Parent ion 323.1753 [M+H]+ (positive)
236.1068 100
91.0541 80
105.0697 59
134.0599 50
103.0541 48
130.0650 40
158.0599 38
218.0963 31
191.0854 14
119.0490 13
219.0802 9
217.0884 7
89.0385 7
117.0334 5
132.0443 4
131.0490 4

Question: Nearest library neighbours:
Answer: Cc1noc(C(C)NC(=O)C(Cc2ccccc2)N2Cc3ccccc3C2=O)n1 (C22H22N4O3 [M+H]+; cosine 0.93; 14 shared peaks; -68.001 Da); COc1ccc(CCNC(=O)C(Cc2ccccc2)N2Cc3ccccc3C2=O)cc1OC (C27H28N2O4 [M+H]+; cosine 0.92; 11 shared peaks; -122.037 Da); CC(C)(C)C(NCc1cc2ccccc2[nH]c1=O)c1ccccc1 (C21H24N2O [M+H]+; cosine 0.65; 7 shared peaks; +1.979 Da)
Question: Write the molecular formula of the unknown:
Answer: C20H22N2O2
Question: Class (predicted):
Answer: Organic acids and derivatives > Carboxylic acids and derivatives > Amino acids, peptides, and analogues
Question: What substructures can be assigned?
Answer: amide; lactam; benzene ring
Question: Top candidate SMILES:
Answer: CC(C)NC(=O)C(Cc1ccccc1)N1Cc2ccccc2C1=O
Question: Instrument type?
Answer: Orbitrap ID-X
Question: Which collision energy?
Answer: NCE 60%
